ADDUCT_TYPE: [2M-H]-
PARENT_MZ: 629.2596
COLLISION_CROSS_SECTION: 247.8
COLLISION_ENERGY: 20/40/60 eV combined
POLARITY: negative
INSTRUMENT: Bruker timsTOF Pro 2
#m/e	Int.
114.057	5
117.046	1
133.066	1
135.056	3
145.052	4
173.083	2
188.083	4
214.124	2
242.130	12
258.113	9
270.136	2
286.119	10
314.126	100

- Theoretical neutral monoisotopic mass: 315.1331
- What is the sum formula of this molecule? C15H17N5O3
- What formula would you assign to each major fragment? 314.126 C15H16N5O3-; 145.052 C7H5N4-; 114.057 C5H8NO2-
- Candidate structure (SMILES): CC(C(=O)N1CCC(C(=O)O)C1)n1nnc(-c2ccccc2)n1
